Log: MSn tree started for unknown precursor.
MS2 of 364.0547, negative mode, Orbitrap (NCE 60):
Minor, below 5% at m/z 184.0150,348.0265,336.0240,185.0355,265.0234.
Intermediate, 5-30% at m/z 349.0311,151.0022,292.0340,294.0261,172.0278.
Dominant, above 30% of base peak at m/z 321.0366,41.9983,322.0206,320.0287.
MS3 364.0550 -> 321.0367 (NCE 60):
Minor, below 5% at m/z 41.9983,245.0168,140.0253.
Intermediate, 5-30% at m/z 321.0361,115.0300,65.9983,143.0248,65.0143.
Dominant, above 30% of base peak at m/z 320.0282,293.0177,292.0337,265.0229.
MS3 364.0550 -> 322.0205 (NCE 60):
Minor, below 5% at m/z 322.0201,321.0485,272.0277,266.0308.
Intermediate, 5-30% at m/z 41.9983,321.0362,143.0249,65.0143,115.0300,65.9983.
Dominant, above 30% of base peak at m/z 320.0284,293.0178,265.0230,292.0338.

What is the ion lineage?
C19H11FN3O2S- -(C2H4N)-> C17H7FN2O2S-
1. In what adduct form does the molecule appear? [M-H]-
2. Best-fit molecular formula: C19H12FN3O2S
3. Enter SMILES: C1(c2cc3c(F)cccc3s2)=NN=C(C)Cc2cc3[nH]c(=O)oc3cc21
4. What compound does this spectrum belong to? Afizagabar
